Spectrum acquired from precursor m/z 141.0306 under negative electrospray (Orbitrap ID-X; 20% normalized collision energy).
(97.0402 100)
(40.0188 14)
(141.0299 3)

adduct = [M-H]-
formula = C5H6N2O3
rdbe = 4
smiles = c1(=O)[nH]c(C(=O)O)cn1C
